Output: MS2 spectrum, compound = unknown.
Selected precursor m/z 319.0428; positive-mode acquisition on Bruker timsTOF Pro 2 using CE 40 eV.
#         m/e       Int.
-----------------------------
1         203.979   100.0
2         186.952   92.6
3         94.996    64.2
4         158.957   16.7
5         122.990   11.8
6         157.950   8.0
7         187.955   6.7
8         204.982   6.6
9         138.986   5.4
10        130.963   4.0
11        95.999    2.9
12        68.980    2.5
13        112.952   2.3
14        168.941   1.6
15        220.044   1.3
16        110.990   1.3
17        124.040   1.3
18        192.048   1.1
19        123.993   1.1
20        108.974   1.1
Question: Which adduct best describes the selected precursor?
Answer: [M+H]+
Question: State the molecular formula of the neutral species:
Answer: C11H14N2O5S2
Question: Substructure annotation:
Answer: carboxylic acid; amide; sulfonamide; pyrrolidine; thiophene
Question: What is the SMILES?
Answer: Cc1sc(C(=O)N2CCC(C(=O)O)C2)cc1S(N)(=O)=O
Question: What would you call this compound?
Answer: 1-(5-methyl-4-sulfamoylthiophene-2-carbonyl)pyrrolidine-3-carboxylic acid
